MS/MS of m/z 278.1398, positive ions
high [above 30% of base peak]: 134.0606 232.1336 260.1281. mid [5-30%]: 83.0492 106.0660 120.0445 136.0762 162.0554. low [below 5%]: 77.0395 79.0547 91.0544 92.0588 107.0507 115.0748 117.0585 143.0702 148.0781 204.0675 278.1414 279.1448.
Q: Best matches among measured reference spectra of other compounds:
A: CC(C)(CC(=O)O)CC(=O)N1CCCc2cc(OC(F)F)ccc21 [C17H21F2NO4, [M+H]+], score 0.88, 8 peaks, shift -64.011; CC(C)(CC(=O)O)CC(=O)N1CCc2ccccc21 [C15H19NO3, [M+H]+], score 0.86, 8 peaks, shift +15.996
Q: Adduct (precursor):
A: [M+H]+
Q: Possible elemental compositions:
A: C12H20FNO5 (-0.1 ppm), C8H19N7O2S (+1.6 ppm), C13H24FNS2 (-3.2 ppm), C15H19NO4 (+4.0 ppm), C8H16FN7O3 (+9.6 ppm); 16 CHNOPSFCl formulas within 10 ppm
Q: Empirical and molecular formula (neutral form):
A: C15H19NO4
Q: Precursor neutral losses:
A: H2O (water) to 260.1281, CH2O2 (formic acid (or H2O + CO)) to 232.1336
Q: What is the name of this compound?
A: 5-(3,4-dihydro-2H-1,4-benzoxazin-4-yl)-3,3-dimethyl-5-oxopentanoic acid
Q: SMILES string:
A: c1ccc2c(c1)OCCN2C(=O)CC(C)(C)CC(=O)O
Q: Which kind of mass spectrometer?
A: Bruker timsTOF Pro 2
Q: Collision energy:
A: stepped 20/40/60 eV
Q: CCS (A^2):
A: 158.8
